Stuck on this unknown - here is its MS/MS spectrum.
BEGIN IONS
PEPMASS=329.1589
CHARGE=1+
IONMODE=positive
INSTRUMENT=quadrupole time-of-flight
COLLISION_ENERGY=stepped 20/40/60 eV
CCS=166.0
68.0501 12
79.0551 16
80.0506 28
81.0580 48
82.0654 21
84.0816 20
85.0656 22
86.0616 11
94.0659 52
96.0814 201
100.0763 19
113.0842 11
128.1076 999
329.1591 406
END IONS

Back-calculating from [M+H]+, 329.1589 - 1.0073 yields a neutral mass of 328.1516 Da.
Of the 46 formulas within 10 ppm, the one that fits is C15H19F3N4O (+1.6 ppm, RDBE 7).
The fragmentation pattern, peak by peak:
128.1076 C7H14NO+, loss of C8H6F3N3
96.0814 C6H10N+, loss of C9H10F3N3O
Annotated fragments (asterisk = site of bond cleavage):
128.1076 *CC1CC(OC)CN1C
96.0814 *CC1CC(*)CN1C
Correct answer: c1(C(F)(F)F)ccc(C#N)c(N(C)CC2CC(OC)CN2C)n1 with formula C15H19F3N4O
